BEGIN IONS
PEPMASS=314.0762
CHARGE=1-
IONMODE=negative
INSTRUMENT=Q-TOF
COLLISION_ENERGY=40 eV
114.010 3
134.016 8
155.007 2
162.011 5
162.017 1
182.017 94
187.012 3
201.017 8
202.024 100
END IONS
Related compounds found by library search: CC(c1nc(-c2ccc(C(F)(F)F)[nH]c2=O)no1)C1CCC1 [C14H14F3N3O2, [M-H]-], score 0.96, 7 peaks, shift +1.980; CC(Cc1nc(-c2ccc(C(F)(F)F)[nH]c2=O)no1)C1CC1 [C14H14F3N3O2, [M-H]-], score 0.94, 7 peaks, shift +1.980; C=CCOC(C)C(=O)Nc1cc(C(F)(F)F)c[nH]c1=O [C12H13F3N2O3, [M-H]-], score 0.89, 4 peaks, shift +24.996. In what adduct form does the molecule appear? [M-H]-. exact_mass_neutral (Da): 315.0831. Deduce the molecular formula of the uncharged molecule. C13H12F3N3O3. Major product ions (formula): 202.024 C7H3F3N3O-; 182.017 C7H2F2N3O-. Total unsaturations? 8. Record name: 3-{5-[(oxolan-3-yl)methyl]-1,2,4-oxadiazol-3-yl}-6-(trifluoromethyl)-1,2-dihydropyridin-2-one. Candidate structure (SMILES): O=c1[nH]c(C(F)(F)F)ccc1-c1noc(CC2CCOC2)n1.
